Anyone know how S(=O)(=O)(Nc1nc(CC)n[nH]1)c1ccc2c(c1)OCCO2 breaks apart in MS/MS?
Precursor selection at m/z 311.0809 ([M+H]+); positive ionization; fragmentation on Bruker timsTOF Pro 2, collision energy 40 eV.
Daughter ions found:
strong (>30%): 135.045 136.052 107.013 112.075 111.067
medium (5-30%): 190.062 162.055 245.105 151.039 175.030 80.026 163.051
weak (<5%): 218.092 191.093 77.039 175.050 199.007 217.072 189.078 79.054
